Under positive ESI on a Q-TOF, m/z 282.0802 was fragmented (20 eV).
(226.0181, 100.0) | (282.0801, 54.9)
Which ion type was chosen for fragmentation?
[M+H]+
Formulas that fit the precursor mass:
C5H15Cl2F2N7 (-1.7 ppm), C13H15NO4S (+2.6 ppm), C7H16N5O3PS (+6.3 ppm), C10H13F2NO6 (+6.5 ppm); 30 CHNOPSFCl formulas within 10 ppm
Neutral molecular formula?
C13H15NO4S
For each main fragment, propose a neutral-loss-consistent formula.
226.0181 C9H8NO4S+
Structure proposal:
CC(C)(C)NS(=O)(=O)c1ccc2oc(=O)ccc2c1
